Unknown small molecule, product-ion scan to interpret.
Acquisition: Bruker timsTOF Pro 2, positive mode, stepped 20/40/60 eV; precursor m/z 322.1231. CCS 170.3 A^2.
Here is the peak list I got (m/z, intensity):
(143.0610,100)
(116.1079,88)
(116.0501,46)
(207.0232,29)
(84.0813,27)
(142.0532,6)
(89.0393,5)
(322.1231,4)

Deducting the [M+H]+ adduct from the precursor gives 322.1231 - 1.0073 = 321.1158 Da.
Got 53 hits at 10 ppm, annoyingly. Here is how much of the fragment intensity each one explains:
C10H14F3N7O2 -0.9 ppm, 100%
C13H13F2N7O +2.7 ppm, 100%
C15H19N3O3S +3.5 ppm, 100%
Both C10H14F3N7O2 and C15H19N3O3S rationalize the MS/MS pattern to the same extent, and the correct formula is C15H19N3O3S (+3.5 ppm, RDBE 8).
Explaining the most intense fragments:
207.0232 C9H7N2O2S+, loss of C6H13NO
143.0610 C9H7N2+, loss of C6H13NO3S
116.1079 C6H14NO+, loss of C9H6N2O2S
84.0813 C5H10N+, loss of C10H10N2O3S; tetrahydropyridinium (piperidine type)
Candidate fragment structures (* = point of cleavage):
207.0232 *S(=O)(=O)Nc1cccc2cccnc12
143.0610 *Nc1cccc2cccnc12
116.1079 *N1CCC(OC)CC1
84.0813 *C1CCN(*)CC1
We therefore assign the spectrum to COC1CCN(S(=O)(=O)Nc2cccc3cccnc23)CC1, a compound of formula C15H19N3O3S.
